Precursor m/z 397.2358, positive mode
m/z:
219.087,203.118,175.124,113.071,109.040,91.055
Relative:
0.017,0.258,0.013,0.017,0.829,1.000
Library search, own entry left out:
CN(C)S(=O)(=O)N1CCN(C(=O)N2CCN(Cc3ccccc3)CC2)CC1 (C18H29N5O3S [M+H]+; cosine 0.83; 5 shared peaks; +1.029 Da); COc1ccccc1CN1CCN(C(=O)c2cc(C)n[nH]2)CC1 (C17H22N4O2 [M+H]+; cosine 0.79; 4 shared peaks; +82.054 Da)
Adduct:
[M+H]+
Empirical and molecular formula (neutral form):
C21H28N6O2
Signature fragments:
91.055 = benzyl/tropylium
RDB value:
11
What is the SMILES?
Cn1cc(C(=O)N2CCN(C(=O)N3CCN(Cc4ccccc4)CC3)CC2)cn1
MS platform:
Bruker timsTOF Pro 2
Collision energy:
40 eV
Collision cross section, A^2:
191.6
